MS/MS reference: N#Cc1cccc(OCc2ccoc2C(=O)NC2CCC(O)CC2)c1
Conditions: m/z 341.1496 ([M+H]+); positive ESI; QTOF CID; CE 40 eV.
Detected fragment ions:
ProductMz RelativeIntensity label
81.0702 8 C6H9+
96.0454 7 C5H6NO+
124.0402 100 C6H6NO2+
222.1128 3 C12H16NO3+
